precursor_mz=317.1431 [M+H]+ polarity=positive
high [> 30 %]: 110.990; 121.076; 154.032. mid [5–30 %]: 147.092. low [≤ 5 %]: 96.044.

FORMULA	C16H20N4OS
SMILES	O=C(NCCN1CCN(c2ccccn2)CC1)c1cccs1
INSTRUMENT	Orbitrap ID-X
COLLISION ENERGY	60% (normalized)
